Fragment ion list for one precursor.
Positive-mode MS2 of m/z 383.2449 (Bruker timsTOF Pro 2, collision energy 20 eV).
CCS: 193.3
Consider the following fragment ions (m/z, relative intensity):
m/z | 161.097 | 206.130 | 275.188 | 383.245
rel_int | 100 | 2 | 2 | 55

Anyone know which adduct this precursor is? [M+H]+. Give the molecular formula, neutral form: C22H30N4O2. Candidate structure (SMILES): COc1ccc(C(NC(=O)N2CCc3c(nc(C(C)C)n3C)C2)C2CC2)cc1.
